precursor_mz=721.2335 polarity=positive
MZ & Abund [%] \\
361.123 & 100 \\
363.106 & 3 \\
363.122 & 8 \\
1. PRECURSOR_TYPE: [2M+H]+
2. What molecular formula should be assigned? C18H20N2O4S
3. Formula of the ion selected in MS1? C36H41N4O8S2+
4. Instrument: Bruker timsTOF Pro 2
5. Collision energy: 20 eV
